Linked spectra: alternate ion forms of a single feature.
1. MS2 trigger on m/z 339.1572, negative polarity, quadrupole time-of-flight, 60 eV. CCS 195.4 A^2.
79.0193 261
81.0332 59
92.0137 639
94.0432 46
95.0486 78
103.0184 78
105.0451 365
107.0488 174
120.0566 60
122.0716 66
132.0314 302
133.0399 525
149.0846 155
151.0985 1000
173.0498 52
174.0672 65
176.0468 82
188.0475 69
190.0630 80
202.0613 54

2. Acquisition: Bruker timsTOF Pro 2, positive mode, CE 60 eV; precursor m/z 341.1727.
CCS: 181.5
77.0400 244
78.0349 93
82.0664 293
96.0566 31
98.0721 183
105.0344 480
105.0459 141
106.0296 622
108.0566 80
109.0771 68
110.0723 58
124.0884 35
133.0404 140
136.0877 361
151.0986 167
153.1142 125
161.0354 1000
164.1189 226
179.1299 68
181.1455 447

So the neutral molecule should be 340.1645 from 339.1572 as [M-H]-, 340.1654 from 341.1727 as [M+H]+.
- Molecular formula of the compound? C17H20N6O2
- Which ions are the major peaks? from the [M-H]- precursor, 151.0985 C7H11N4-, 149.0846 C7H9N4-, 133.0399 C7H5N2O-, 105.0451 C6H5N2-, 79.0193 C5H3O-
- Write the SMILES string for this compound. CCn1cnnc1C1CCN(C(=O)c2cc(-c3ccco3)[nH]n2)CC1
